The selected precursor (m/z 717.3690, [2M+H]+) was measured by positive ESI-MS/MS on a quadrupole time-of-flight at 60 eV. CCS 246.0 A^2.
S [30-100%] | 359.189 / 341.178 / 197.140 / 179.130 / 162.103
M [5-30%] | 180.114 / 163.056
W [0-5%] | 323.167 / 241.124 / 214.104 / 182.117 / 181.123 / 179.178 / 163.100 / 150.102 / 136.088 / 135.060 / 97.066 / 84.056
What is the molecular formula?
C19H23FN4O2
Groups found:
amide, alcohol, benzene ring, aryl fluoride
What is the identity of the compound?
4-(3-fluorophenyl)-N-{[(1R,2R,4S)-2-hydroxy-4-(4-methyl-4H-1,2,4-triazol-3-yl)cyclopentyl]methyl}but-3-enamide
Q: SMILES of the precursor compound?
Cn1cnnc1C1CC(O)C(CNC(=O)CC=Cc2cccc(F)c2)C1
